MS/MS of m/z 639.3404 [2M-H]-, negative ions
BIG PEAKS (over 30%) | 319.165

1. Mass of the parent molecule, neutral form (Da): 320.1736
2. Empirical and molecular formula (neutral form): C17H24N2O4
3. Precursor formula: C34H47N4O8-
4. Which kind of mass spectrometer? Bruker timsTOF Pro 2
5. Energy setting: 20 eV
6. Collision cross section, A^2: 247.7
